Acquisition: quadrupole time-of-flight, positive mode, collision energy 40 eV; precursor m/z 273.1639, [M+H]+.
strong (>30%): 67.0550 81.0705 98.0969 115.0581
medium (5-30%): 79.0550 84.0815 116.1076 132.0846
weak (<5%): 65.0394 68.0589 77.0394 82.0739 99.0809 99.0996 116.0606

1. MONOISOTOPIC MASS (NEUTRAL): 272.1558
2. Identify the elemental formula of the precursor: C13H25N2O2S+
3. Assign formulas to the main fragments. 132.0846 C6H14NS+; 116.1076 C6H14NO+; 115.0581 C6H11S+; 98.0969 C6H12N+; 84.0815 C5H10N+; 81.0705 C6H9+; 79.0550 C6H7+; 67.0550 C5H7+
4. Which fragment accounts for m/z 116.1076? C6H14NO+
5. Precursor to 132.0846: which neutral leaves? C7H11NO2
6. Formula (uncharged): C13H24N2O2S
7. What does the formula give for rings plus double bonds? 3
8. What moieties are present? alcohol; urea; thioether
9. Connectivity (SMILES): CSC1CCC(NC(=O)NC2CCCCC2O)C1
10. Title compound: 1-(2-hydroxycyclohexyl)-3-[3-(methylsulfanyl)cyclopentyl]urea
